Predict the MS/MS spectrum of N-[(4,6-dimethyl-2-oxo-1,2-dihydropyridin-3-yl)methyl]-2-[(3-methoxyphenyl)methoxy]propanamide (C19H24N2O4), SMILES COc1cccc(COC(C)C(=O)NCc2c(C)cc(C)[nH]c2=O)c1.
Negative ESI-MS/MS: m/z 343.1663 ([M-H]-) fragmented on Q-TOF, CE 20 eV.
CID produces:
mz | Relative intensity
72.0449 | 5
122.0610 | 6
134.0611 | 12
208.0979 | 82
343.1664 | 100
Ion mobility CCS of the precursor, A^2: 183.2
